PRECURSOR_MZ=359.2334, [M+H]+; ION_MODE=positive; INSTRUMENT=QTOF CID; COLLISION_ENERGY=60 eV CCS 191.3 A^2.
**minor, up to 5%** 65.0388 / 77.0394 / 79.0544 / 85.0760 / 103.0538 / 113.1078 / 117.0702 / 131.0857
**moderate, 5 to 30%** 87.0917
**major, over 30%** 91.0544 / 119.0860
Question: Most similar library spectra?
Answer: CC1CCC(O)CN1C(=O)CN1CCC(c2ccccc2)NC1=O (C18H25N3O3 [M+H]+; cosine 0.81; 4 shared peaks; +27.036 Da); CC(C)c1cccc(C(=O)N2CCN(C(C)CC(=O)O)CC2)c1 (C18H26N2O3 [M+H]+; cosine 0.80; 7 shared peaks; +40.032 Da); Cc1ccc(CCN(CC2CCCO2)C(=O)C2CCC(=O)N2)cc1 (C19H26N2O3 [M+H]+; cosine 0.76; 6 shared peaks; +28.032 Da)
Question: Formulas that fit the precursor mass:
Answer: C21H30N2O3 (+1.3 ppm), C19H27FN6 (-5.6 ppm), C14H27FN8O2 (+5.6 ppm), C13H31FN4O6 (+9.4 ppm); 29 CHNOPSFCl formulas within 10 ppm
Question: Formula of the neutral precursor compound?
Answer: C21H30N2O3
Question: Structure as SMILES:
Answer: CC(OCC1CC1)C(=O)N1CCN(C(=O)C(C)(C)c2ccccc2)CC1
